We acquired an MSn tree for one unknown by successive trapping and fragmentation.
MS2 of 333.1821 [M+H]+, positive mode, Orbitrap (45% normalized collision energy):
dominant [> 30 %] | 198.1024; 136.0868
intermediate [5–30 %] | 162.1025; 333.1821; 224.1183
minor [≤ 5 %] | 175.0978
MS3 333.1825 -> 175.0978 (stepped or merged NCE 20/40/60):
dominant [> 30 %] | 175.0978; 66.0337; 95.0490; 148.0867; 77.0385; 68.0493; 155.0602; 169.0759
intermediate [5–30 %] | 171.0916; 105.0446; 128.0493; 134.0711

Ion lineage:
C19H21N6+ -(C10H10N2)-> C9H11N4+
Question: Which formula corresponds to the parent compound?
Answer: C19H20N6
Question: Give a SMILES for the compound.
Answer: Cc1ccnc(N2CCN(c3ccc(-c4ccccc4)nn3)CC2)n1
